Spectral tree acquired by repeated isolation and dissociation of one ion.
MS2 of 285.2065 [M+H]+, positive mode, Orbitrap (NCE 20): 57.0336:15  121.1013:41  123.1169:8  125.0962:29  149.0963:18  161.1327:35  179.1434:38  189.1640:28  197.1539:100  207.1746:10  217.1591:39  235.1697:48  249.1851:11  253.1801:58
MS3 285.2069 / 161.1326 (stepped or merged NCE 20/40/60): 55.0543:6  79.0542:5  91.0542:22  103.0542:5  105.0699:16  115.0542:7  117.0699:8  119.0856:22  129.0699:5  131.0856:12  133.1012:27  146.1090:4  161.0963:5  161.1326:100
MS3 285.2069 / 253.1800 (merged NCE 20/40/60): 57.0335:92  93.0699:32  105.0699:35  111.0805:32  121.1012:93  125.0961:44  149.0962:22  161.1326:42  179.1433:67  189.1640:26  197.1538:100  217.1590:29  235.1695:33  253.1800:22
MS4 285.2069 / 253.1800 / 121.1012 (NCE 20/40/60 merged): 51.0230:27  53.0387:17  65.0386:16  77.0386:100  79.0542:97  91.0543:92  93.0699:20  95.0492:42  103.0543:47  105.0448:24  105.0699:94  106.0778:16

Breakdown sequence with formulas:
C16H29O4+, minus C4H12O4 gives C12H17+
C16H29O4+, minus CH4O gives C15H25O3+, minus C6H12O3 gives C9H13+
{"formula": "C16H28O4", "class": "Oxepanes", "smiles": "C(CC)CCCC1OC23OC1CCC2CCC(O)C3O"}
